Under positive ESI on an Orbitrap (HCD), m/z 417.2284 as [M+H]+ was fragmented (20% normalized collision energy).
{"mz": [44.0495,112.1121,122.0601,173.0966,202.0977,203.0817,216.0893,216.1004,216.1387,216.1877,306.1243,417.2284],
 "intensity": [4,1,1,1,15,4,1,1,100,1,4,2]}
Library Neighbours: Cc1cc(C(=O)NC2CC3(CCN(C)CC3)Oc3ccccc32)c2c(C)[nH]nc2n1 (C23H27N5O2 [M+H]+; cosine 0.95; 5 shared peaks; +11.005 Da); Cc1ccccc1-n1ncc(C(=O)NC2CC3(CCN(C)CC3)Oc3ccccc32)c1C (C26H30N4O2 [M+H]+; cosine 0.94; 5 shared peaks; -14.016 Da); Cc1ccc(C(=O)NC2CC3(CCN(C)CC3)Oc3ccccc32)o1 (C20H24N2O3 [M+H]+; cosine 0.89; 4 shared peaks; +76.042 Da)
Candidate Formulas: C21H33FO7 (+0.2 ppm), C25H28N4O2 (-0.2 ppm), C15H37N4O5PS (-2.7 ppm); 50 CHNOPSFCl formulas within 5 ppm
Formula: C25H28N4O2
Smiles: Cc1[nH]c(-c2ccccc2)nc1C(=O)NC1CC2(CCN(C)CC2)Oc2ccccc21
